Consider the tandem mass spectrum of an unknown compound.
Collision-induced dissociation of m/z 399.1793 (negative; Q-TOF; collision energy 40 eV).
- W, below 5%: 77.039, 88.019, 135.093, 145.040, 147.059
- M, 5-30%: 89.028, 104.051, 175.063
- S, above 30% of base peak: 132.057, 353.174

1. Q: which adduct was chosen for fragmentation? [M+HCOO]-
2. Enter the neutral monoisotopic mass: 354.1804
3. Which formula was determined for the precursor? C19H23N6O4-
4. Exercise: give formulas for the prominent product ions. 353.174 C18H21N6O2-; 175.063 C8H7N4O-; 135.093 C8H11N2-; 132.057 C7H6N3-; 104.051 C7H6N-; 89.028 C6H3N-
5. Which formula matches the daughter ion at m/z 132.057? C7H6N3-
6. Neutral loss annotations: CH2O2 (formic acid from the adduct) to 353.174
7. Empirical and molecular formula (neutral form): C18H22N6O2
8. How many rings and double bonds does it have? 11
9. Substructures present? amide; benzene ring; pyrazole
10. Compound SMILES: Cn1nccc1C1OCCCC1CNC(=O)c1ccc2nnn(C)c2c1
11. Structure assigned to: 1-methyl-N-{[(2R,3S)-2-(1-methyl-1H-pyrazol-5-yl)oxan-3-yl]methyl}-1H-1,2,3-benzotriazole-6-carboxamide
